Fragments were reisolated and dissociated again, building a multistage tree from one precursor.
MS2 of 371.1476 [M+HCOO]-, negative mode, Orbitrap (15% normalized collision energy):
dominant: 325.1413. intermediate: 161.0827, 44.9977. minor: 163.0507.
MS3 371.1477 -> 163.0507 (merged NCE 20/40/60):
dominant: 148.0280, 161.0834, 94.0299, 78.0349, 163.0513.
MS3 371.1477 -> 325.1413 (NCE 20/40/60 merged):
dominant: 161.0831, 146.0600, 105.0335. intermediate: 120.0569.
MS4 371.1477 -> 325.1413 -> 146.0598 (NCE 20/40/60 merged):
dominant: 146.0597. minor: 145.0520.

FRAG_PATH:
C17H19N6O4- -(C9H12N4O2)-> C8H7N2O2-
C17H19N6O4- -(CH2O2)-> C16H17N6O2- -(C9H11N2O2)-> C7H6N4-
formula	C16H18N6O2
smiles	COc1ncccc1CNC(=O)Nc1cnc2c(c1)c(C)nn2C
